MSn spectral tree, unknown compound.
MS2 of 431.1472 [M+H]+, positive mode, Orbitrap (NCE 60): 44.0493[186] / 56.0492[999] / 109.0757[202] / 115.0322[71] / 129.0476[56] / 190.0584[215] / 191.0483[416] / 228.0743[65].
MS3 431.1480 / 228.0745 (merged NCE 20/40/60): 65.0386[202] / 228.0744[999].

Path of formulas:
C17H22F3N6O2S+, minus C7H13N3O2S gives C10H9F3N3+
Determine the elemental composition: C17H21F3N6O2S. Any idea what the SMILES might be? CCn1cc(S(=O)(=O)N2CC3CN(c4nccc(C(F)(F)F)n4)CC3C2)nc1C.
